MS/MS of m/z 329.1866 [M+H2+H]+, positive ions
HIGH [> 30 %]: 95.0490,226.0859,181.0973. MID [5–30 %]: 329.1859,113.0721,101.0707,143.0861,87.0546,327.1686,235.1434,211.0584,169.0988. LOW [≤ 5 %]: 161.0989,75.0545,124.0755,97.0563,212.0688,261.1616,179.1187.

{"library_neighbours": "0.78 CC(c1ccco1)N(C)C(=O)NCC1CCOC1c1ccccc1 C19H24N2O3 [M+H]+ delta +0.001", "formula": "C19H22N2O3", "smiles": "COc1ccccc1Nc1ccccc1C(=O)NC1CC(CO)C1", "instrument": "Bruker timsTOF Pro 2", "collision_energy": "20 eV", "ccs": "178.6"}
